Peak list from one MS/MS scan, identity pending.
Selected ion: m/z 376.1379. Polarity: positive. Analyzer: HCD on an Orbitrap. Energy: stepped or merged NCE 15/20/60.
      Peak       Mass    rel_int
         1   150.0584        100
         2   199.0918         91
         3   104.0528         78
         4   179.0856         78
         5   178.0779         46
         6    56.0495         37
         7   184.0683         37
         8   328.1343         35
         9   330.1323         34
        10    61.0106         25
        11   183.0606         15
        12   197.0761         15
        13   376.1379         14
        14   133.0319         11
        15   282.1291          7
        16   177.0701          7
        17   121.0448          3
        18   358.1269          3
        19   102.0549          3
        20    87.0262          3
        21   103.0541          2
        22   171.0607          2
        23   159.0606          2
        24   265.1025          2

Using [M+H]+, the arithmetic 376.1379 - 1.0073 gives 375.1306 Da for M.
Even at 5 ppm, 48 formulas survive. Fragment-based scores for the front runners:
C11H24F2N5O3PS +0.2 ppm, 86%
C20H22FNO3S +0.5 ppm, 100%
C13H22FN7OS2 -1.3 ppm, 91%
Checked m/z 330.1323 again - fits C19H21FNOS+ under C20H22FNO3S, nothing fits under C13H22FN7OS2.
Result: C20H22FNO3S explains the most MS/MS signal at +0.5 ppm, RDBE 10.
Fragment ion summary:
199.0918 C14H12F+, loss of C6H11NO3S
184.0683 C13H9F+, loss of C7H14NO3S
179.0856 C14H11+, loss of C6H12FNO3S
178.0779 C14H10+, loss of C6H13FNO3S
150.0584 C5H12NO2S+, loss of C15H11FO
104.0528 C4H10NS+, loss of C16H13FO3
56.0495 C3H6N+, loss of C17H17FO3S
Here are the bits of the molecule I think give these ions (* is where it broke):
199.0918 *C(C)c1ccc(-c2ccccc2)c(F)c1
184.0683 *C(*)c1ccc(-c2ccccc2)c(F)c1
179.0856 *c1cc(C(*)C)ccc1-c1ccccc1
178.0779 *c1cc(C(*)C)ccc1-c1ccccc1
On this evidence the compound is Flurbiprofen L-methionine (C20H22FNO3S), SMILES CSCCC(NC(=O)C(C)c1ccc(-c2ccccc2)c(F)c1)C(=O)O.
